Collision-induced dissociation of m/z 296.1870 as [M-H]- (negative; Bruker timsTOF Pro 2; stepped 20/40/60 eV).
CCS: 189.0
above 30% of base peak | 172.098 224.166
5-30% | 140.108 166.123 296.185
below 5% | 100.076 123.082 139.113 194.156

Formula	C16H27NO4
Smiles	C1CCCC(CC(=O)N(CCC(=O)O)C2CCOCC2)C1
Name	3-[2-cyclohexyl-N-(oxan-4-yl)acetamido]propanoic acid
